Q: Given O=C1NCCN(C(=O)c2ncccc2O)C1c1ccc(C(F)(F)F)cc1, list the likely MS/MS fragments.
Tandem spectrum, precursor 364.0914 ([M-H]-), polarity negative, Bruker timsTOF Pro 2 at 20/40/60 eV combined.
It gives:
**large (>30%)** 321.0850 [C16H12F3N2O2-] 364.0910 [C17H13F3N3O3-]
**medium (5-30%)** 108.0446 [C6H6NO-] 180.0624 [C10H8F2N-] 276.0504 279.0749 [C14H10F3N2O-] 293.0896 [C15H12F3N2O-] 303.0751 [C16H10F3N2O-] 320.1003 [C16H13F3N3O-]
**small (<5%)** 93.0213 [C5H3NO-] 94.0284 [C5H4NO-] 107.0359 [C6H5NO-] 119.0249 [C6H3N2O-] 122.0605 148.0399 [C8H6NO2-] 150.0553 [C8H8NO2-]
